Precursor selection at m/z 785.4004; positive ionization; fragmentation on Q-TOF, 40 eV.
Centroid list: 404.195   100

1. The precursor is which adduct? [2M+Na]+
2. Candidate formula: C22H27N3O3
3. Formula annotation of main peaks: 404.195 C22H27N3NaO3+
